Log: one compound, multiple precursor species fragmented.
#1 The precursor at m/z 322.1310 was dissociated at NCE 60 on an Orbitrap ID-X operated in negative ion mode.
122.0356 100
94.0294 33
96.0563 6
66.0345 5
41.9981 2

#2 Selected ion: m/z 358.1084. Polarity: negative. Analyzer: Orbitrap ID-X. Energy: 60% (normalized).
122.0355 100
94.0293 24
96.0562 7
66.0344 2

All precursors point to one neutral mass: 323.1383 from 322.1310 as [M-H]-, 323.1390 from 358.1084 as [M+Cl]-.
FORMULA	C17H17N5O2
FRAGMENTS	from the [M-H]- precursor, 122.0356 C5H4N3O-, 96.0563 C4H6N3-, 94.0294 C5H4NO-, 66.0345 C4H4N-
SMILES	Cc1cn[nH]c1NC(=O)Nc1ccc(Cn2ccccc2=O)cc1
